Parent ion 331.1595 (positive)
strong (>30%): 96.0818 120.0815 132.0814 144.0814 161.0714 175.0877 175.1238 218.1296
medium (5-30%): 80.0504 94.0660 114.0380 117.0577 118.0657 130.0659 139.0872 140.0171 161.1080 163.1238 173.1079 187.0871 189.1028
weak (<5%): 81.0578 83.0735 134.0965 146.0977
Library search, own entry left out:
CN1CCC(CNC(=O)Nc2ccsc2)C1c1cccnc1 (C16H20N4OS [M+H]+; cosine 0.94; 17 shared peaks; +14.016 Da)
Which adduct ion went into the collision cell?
[M+H]+
State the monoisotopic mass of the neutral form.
330.1514
Candidate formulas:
C17H22N4OS (+2.4 ppm), C16H24ClFN2O2 (+3.6 ppm), C8H21F2N8O2P (+8.8 ppm); 46 CHNOPSFCl formulas within 10 ppm
Molecular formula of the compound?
C17H22N4OS
Give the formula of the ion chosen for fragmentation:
C17H23N4OS+
Structure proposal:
Cc1cscc1NC(=O)NCC1CCN(C)C1c1cccnc1
What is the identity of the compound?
3-{[(2R,3S)-1-methyl-2-(pyridin-3-yl)pyrrolidin-3-yl]methyl}-1-(4-methylthiophen-3-yl)urea
Which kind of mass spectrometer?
Bruker timsTOF Pro 2
Collision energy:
40 eV
Collision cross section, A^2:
182.7
